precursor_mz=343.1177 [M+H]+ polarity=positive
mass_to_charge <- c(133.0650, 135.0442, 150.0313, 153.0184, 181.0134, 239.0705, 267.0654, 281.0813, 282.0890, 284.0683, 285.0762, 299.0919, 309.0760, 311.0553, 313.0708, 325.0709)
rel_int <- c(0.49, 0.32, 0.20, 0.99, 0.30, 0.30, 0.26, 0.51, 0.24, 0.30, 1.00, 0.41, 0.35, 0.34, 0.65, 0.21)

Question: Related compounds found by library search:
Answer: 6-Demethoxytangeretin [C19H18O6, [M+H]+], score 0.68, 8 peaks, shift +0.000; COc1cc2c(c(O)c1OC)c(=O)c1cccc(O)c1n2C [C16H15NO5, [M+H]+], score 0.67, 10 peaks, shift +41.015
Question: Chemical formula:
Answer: C19H18O6
Question: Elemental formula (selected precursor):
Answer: C19H19O6+
Question: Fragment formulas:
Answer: 313.0708 C17H13O6+; 309.0760 C18H13O5+; 299.0919 C17H15O5+; 285.0762 C16H13O5+; 284.0683 C16H12O5+; 281.0813 C17H13O4+; 267.0654 C16H11O4+; 153.0184 C7H5O4+
Question: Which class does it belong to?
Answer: Flavonoids / O-methylated flavonoids
Question: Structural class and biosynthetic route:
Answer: Shikimates and Phenylpropanoids / Flavonoids / Flavones
Question: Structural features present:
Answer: methoxy, benzene ring
Question: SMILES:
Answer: COc1ccc(-c2cc(=O)c3c(OC)c(OC)c(OC)cc3o2)cc1
Question: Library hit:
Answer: Scutellarein tetramethyl ether
Question: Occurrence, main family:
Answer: Lamiaceae
Question: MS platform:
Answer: Orbitrap ID-X
Question: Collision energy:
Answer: NCE 60
